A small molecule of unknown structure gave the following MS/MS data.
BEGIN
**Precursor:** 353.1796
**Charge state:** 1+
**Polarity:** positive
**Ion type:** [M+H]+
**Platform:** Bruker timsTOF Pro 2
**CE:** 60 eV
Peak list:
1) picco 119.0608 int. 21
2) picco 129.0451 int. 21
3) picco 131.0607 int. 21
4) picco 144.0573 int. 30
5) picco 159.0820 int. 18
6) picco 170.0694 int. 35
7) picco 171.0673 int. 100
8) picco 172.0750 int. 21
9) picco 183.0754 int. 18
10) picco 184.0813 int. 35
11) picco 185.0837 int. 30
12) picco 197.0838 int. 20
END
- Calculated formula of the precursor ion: C17H23F2N4O2+
- Chemical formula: C17H22F2N4O2
- Anyone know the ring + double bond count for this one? 8
- Suggested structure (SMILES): C1C(C)OC(C)CN1c1nc2ccccc2nc1NCC(F)(F)CO
